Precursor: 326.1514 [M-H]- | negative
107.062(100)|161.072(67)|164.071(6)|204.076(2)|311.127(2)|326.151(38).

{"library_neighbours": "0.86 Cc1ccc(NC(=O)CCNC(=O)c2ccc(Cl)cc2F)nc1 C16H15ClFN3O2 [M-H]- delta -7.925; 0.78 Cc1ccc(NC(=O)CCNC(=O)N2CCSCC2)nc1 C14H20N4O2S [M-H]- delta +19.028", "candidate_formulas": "C18H21N3O3 (+1.2 ppm), C11H27ClN5O2P (-1.3 ppm), C13H21F4N3O2 (+5.2 ppm), C16H18FN7 (-6.4 ppm), C11H26N3O6P (+8.4 ppm); 38 CHNOPSFCl formulas within 10 ppm", "formula": "C18H21N3O3", "name": "3-(2-methoxy-2-phenylacetamido)-N-(6-methylpyridin-2-yl)propanamide", "smiles": "COC(C(=O)NCCC(=O)Nc1cccc(C)n1)c1ccccc1", "instrument": "Bruker timsTOF Pro 2", "collision_energy": "20/40/60 eV combined", "ccs": "180.6"}
